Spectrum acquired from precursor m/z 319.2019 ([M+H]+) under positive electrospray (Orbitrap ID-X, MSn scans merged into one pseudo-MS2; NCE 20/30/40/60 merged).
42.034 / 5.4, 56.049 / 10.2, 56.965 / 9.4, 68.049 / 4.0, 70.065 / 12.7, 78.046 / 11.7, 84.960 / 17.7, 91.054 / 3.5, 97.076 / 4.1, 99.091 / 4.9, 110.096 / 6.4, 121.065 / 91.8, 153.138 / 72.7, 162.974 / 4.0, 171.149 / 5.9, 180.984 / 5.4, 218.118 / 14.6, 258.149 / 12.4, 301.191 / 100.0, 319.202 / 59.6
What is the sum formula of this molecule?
C18H26N2O3
Which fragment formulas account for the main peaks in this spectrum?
301.191 C18H25N2O2+; 258.149 C16H20NO2+; 218.118 C13H16NO2+; 153.138 C9H17N2+; 121.065 C8H9O+; 78.046 C6H6+; 70.065 C4H8N+; 56.049 C3H6N+
Identify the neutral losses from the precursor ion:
H2O (water) to 301.191
Resolved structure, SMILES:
COc1ccc(CC(=O)N2CCN(CC(O)C3CC3)CC2)cc1
